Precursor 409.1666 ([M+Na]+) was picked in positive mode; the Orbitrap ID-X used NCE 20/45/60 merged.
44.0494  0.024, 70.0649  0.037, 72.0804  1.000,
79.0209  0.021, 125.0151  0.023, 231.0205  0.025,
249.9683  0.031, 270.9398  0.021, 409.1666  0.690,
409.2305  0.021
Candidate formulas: C20H26N4O2S (-0.7 ppm), C17H24F2N4O4 (+2.1 ppm), C14H29Cl2FN6O (+2.6 ppm), C14H32Cl2N6S (-3.2 ppm), C11H27ClN8O5 (-5.0 ppm); 44 CHNOPSFCl formulas within 5 ppm
Formula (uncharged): C20H26N4O2S
MS2 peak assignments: 72.0804 C4H10N+, 70.0649 C4H8N+
Structure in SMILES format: CN(C)CCn1c2c(c(SCC(=O)NCc3ccccc3)nc1=O)CCC2
